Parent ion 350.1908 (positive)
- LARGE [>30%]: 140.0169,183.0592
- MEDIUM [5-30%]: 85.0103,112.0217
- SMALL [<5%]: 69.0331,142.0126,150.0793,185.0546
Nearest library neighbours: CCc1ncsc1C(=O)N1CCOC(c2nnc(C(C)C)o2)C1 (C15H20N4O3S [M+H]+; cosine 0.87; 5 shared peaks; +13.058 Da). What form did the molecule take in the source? [M+H]+. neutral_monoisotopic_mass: 349.1824. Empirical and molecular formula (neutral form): C18H27N3O2S. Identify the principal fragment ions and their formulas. 183.0592 C8H11N2OS+; 140.0169 C6H6NOS+; 112.0217 C5H6NS+; 69.0331 C4H5O+. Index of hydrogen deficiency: 7. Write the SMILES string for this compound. Cc1cc(NC(=O)C2CC2)sc1C(=O)NCCN(C(C)C)C1CC1. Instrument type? Bruker timsTOF Pro 2. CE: 60 eV. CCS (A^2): 190.9.
